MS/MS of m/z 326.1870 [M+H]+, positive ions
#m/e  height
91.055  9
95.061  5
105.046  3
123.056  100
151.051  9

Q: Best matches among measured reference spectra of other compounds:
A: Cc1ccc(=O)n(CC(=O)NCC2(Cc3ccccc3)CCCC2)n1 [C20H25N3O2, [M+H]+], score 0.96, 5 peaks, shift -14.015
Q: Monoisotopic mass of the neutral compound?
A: 325.1790
Q: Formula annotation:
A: C19H23N3O2
Q: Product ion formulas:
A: 151.051 C7H7N2O2+; 123.056 C6H7N2O+; 105.046 C6H5N2+; 95.061 C5H7N2+; 91.055 C7H7+
Q: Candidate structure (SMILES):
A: Cc1ccc(=O)n(CC(=O)NCC2(Cc3ccccc3)CCC2)n1
Q: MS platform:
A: Bruker timsTOF Pro 2
Q: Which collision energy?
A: 40 eV
Q: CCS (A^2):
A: 174.8
